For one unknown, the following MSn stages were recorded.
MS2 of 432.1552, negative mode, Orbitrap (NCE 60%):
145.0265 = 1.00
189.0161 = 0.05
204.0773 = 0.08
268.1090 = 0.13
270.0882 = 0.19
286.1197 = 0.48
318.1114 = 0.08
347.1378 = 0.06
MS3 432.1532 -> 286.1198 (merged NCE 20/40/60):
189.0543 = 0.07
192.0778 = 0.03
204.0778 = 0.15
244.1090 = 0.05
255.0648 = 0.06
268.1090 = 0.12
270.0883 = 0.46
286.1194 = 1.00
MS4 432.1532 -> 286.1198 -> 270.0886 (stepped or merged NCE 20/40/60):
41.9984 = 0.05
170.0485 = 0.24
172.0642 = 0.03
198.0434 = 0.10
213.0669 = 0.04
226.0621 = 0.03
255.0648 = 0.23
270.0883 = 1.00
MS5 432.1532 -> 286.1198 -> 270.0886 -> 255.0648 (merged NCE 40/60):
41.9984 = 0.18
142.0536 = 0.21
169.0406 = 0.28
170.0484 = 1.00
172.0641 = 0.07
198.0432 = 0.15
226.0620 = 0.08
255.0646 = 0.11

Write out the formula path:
C22H21F3N3O3- -(C7H5F3)-> C15H16N3O3- -(CH4)-> C14H12N3O3- -(CH3)-> C13H9N3O3-
Adduct: [M-H]-
Formula: C22H22F3N3O3
Smiles: c12c(c(=O)n(C)c(=O)n1C)C(c1ccc(C(F)(F)F)cc1)C1=C(CC(C)(C)CC1=O)N2
